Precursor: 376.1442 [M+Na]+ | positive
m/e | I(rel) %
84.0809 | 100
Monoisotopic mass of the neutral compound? 353.1551. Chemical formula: C17H21F2N3O3. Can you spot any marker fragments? 84.0809 = tetrahydropyridinium (piperidine type). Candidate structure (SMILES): O=C(NC1CC1)C1CCCN(C(=O)c2cccc(OCC(F)F)n2)C1. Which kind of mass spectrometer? Orbitrap ID-X. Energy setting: 60% (normalized).
